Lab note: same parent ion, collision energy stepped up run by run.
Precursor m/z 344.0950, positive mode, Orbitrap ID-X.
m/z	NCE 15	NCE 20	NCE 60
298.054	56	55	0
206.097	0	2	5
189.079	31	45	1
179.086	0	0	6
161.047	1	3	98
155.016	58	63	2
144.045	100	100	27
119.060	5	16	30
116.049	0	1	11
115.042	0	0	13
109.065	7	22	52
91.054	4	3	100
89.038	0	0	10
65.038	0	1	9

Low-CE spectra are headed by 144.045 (C9H6NO+); high-CE spectra are headed by 91.054 (C7H7+).
{"adduct": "[M+H]+", "fragments": "298.054 C16H12NO3S+, 189.079 C11H11NO2+, 161.047 C9H7NO2+, 155.016 C7H7O2S+, 144.045 C9H6NO+, 116.049 C8H6N+, 115.042 C8H5N+, 91.054 C7H7+", "formula": "C18H17NO4S", "class": "Indolecarboxylic acids and derivatives", "smiles": "c1ccc2cc(C(=O)OCC)n(S(=O)(=O)c3ccc(C)cc3)c2c1", "name": "NOD-IN-1"}
